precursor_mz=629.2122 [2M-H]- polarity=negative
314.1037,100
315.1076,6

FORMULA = C17H17NO5
FRAGMENTS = 314.1037 C17H16NO5-
INSTRUMENT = Bruker timsTOF Pro 2
COLLISION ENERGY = 20 eV
CCS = 239.9
